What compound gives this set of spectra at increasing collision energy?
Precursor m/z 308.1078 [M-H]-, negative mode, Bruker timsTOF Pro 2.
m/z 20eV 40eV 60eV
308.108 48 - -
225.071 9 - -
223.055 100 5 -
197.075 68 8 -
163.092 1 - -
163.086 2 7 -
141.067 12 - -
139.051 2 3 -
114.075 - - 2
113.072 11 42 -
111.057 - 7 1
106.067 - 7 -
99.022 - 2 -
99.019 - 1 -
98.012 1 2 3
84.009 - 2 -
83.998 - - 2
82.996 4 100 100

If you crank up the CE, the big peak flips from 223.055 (C10H11N2O2S-) to 82.996 (C4H3S-).
Which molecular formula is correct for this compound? C14H19N3O3S. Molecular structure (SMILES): C=CCNC(=O)C(=O)NCC(=O)NC(CC)c1cccs1.
